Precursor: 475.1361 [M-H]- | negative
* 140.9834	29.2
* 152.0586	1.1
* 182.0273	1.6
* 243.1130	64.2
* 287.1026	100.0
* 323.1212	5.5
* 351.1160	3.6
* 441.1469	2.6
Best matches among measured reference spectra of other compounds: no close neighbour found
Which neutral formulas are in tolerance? C23H28N2O5S2 (-1.2 ppm), C16H25N6O9P (+2.8 ppm), C27H20N6OS (+3.0 ppm), C21H20ClF3N8 (-3.7 ppm), C13H29ClF3N4O7P (+4.0 ppm); 187 CHNOPSFCl formulas within 5 ppm
Which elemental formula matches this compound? C23H28N2O5S2
Can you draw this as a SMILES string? CCOC(=O)C(CCc1ccccc1)NC1CSC(c2cccs2)CN(CC(=O)O)C1=O
What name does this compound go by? Temocapril
MS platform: Orbitrap ID-X
Energy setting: 20% (normalized)
